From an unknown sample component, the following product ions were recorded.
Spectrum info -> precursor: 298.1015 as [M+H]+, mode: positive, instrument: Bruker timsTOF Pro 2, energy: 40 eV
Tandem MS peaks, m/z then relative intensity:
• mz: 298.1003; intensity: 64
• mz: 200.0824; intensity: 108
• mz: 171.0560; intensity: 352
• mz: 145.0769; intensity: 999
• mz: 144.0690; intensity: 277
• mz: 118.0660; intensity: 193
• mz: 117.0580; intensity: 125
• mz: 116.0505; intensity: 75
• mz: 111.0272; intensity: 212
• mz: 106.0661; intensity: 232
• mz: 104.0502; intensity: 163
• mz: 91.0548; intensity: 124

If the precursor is [M+H]+, then M = 298.1015 - 1.0073 = 297.0942 Da.
Tolerance 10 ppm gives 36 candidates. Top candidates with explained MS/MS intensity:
C10H14F3N3O4 +2.0 ppm, 100%
C16H15N3OS +2.2 ppm, 100%
C8H11F4N7O -6.4 ppm, 100%
Equally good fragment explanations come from C16H15N3OS and C10H14F3N3O4. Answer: C16H15N3OS, with +2.2 ppm error and RDBE 11.
Sub-formulas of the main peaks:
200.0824 C11H10N3O+, loss of C5H6S
171.0560 C10H7N2O+, loss of C6H9NS
145.0769 C9H9N2+, loss of C7H7NOS
144.0690 C9H8N2+, loss of C7H8NOS
111.0272 C6H7S+, loss of C10H9N3O
Parts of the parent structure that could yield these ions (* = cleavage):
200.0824 *CNC(=O)c1cncn1-c1ccccc1
171.0560 *C(=O)c1cncn1-c1ccccc1
145.0769 *c1cncn1-c1ccccc1
144.0690 *c1cncn1-c1ccccc1
Best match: O=C(NCCc1cccs1)c1cncn1-c1ccccc1 [C16H15N3OS]
